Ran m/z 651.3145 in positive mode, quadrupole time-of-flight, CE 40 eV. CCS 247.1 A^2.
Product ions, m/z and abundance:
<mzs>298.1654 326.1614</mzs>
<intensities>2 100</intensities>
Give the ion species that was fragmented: [2M+H]+. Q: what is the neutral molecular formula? C17H19N5O2. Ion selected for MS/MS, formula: C34H39N10O4+. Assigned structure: Cc1ccc(-n2cnnc2)c(C(=O)N2CCN(C3CC3)C(=O)C2)c1.
